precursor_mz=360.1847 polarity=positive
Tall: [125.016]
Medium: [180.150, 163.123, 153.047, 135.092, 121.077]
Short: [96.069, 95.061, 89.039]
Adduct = [M+H]+
Candidate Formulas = C20H26ClN3O (+2.7 ppm), C20H23F2N3O (-9.7 ppm), C14H31ClFN3O2S (-9.8 ppm); 51 CHNOPSFCl formulas within 10 ppm
Formula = C20H26ClN3O
Rdbe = 9
Smiles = Cn1ccnc1CC1CCCN(C(=O)C(C)(C)c2cccc(Cl)c2)C1
Instrument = Bruker timsTOF Pro 2
Collision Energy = 60 eV
Ccs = 184.8
